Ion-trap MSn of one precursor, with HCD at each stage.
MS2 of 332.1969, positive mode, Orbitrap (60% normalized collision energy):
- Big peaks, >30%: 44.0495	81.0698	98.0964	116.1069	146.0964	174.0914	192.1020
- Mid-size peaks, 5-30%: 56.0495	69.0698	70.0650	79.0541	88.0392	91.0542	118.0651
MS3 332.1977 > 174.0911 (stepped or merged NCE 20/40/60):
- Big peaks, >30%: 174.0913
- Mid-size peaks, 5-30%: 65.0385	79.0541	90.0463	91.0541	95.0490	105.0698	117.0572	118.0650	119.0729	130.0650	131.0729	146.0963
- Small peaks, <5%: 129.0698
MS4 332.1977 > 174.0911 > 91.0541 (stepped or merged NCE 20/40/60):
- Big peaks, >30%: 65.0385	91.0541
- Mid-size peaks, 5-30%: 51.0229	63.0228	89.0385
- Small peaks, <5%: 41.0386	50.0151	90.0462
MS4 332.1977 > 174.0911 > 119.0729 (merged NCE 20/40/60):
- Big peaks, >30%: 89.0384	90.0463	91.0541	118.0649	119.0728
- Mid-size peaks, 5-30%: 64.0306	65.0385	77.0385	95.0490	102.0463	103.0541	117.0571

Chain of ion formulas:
C18H26N3O3+ -(C7H14N2O2)-> C11H12NO+ -(C4H5NO)-> C7H7+
C18H26N3O3+ -(C7H14N2O2)-> C11H12NO+ -(C3H3O)-> C8H9N+
{"adduct": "[M+H]+", "formula": "C18H25N3O3", "smiles": "O=C(NCc1cccc(N2CCCC2=O)c1)N1CCCC(CO)C1"}
